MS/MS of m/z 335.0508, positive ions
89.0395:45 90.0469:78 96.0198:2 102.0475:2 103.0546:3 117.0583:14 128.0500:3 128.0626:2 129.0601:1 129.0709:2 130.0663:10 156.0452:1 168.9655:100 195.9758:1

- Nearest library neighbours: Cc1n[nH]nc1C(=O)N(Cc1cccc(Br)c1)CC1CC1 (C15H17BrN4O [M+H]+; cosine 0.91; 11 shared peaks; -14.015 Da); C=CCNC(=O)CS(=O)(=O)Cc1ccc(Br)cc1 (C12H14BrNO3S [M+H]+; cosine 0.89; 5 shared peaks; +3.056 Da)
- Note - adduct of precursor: [M+H]+
- Write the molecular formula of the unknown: C14H15BrN4O
- Fragmentation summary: 168.9655 C7H6Br+; 90.0469 C7H6+; 89.0395 C7H5+
- Structural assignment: O=C(c1c[nH]nn1)N(Cc1cccc(Br)c1)CC1CC1
- Instrument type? Bruker timsTOF Pro 2
- Energy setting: 60 eV
- Collision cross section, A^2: 169.9
